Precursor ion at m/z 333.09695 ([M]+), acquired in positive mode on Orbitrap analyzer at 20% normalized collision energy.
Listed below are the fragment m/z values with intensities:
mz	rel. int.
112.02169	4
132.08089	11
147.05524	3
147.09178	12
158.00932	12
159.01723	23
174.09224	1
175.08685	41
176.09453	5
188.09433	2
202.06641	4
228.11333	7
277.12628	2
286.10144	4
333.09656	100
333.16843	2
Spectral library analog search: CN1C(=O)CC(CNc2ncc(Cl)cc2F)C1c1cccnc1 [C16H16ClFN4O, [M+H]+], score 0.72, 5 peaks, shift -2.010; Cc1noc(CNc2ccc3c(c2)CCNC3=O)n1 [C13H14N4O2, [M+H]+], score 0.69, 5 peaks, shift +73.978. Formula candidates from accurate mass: C14H20ClNO6 (-1.3 ppm), C16H19N3OS2 (+1.6 ppm), C13H12FN7O3 (-3.2 ppm), C15H15F4NO3 (-3.9 ppm); 36 CHNOPSFCl formulas within 5 ppm. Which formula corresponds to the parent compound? C16H19N3OS2. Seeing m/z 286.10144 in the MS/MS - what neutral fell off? CH3S. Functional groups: lactam; aniline nitrogen; thioether; benzene ring; thiazole. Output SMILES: CSCc1cnc(CNc2ccc3c(c2)CCCC(=O)N3)s1.
